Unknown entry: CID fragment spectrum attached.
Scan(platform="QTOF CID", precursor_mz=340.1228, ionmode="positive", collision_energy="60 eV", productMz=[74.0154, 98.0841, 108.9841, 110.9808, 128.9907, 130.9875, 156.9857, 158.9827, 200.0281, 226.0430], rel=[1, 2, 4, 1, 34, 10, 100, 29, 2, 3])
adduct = [M+H]+
neutral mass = 339.1150
precursor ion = C16H20ClFN3O2+
fragments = 156.9857 C7H3ClFO+, 128.9907 C6H3ClF+, 108.9841 C6H2Cl+
formula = C16H19ClFN3O2
rdbe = 8
groups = amide; tertiary amine; benzene ring; piperazine; aryl fluoride; aryl chloride
smiles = O=C(CN1CCN(C(=O)c2cc(Cl)ccc2F)CC1)NC1CC1
